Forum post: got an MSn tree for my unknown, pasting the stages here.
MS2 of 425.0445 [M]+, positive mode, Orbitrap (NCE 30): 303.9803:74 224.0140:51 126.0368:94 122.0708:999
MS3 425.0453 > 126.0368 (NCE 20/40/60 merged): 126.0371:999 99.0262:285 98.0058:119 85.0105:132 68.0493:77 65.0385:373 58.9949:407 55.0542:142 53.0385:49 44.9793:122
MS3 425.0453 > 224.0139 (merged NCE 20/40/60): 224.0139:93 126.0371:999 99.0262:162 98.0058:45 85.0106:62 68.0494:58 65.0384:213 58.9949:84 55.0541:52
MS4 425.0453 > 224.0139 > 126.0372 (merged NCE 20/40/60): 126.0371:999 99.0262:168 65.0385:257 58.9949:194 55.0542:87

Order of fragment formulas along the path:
C12H19N4O7P2S+ -(C6H11N3O7P2)-> C6H8NS+
Formula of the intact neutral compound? C12H19N4O7P2S+
Likely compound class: Diazines / Pyrimidines and pyrimidine derivatives
What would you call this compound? thiamine diphosphate
Any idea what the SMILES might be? Cc1ncc(C[n+]2csc(CCOP(=O)(O)OP(=O)(O)O)c2C)c(N)n1
